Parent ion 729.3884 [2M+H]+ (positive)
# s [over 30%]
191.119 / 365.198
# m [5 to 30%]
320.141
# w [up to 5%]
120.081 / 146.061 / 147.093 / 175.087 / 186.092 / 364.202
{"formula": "C21H24N4O2", "precursor_ion": "C42H49N8O4+", "fragments": "365.198 C21H25N4O2+; 320.141 C19H18N3O2+; 191.119 C11H15N2O+", "smiles": "C(C)c1ccc(-c2noc(CNc3ccc(C(=O)NCC)cc3C)n2)cc1", "instrument": "Bruker timsTOF Pro 2", "collision_energy": "20/40/60 eV combined", "ccs": "266.3"}
